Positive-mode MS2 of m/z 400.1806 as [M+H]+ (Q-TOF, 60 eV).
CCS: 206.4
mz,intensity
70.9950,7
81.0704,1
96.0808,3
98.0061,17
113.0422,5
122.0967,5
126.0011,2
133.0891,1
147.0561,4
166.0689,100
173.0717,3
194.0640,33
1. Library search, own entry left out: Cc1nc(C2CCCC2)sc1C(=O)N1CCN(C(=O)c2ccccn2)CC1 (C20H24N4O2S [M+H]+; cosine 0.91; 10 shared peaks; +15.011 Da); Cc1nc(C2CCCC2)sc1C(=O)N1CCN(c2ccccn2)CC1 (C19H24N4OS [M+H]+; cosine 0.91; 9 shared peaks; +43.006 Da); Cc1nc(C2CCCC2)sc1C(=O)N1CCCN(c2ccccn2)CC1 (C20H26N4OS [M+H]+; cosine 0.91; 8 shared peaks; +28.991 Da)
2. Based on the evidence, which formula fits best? C20H25N5O2S
3. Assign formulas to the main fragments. 194.0640 C10H12NOS+; 166.0689 C9H12NS+; 147.0561 C8H7N2O+; 98.0061 C4H4NS+
4. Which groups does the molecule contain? amide; pyridine; piperazine; thiazole
5. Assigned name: 2-[4-(2-cyclopentyl-4-methyl-1,3-thiazole-5-carbonyl)piperazin-1-yl]pyridine-3-carboxamide
6. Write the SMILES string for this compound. Cc1nc(C2CCCC2)sc1C(=O)N1CCN(c2ncccc2C(N)=O)CC1
